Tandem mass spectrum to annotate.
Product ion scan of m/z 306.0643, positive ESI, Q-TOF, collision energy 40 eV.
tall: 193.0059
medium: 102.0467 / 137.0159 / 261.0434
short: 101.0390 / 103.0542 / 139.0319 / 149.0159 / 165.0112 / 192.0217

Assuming [M+H]+, what neutral mass results? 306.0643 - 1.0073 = 305.0570 Da.
Formula: C14H12ClN3O3, +1.0 ppm, RDBE 10 (one of 61 candidates at 10 ppm).
How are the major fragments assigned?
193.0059 C10H6ClO2+, loss of C4H7N3O
165.0112 C9H6ClO+, loss of C5H7N3O2
139.0319 C8H8Cl+, loss of C6H5N3O3
137.0159 C8H6Cl+, loss of C6H7N3O3
102.0467 C8H6+, loss of C6H7ClN3O3
101.0390 C8H5+, loss of C6H8ClN3O3
Structural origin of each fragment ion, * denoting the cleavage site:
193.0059 *C(=O)c1oc2ccc(Cl)cc2c1C
165.0112 *c1oc2ccc(Cl)cc2c1C
The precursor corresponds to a C14H12ClN3O3 species with structure CCc1nonc1NC(=O)c1oc2ccc(Cl)cc2c1C.
